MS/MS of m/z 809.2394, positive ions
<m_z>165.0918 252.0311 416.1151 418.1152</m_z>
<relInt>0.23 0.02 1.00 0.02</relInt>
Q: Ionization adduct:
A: [2M+Na]+
Q: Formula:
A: C19H23NO6S
Q: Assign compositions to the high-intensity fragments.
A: 165.0918 C10H13O2+
Q: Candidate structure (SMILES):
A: COc1cc(C)c(CN(C)S(=O)(=O)c2ccc3c(c2)OCCO3)cc1OC
Q: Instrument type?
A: Bruker timsTOF Pro 2
Q: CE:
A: 60 eV
Q: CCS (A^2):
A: 268.9
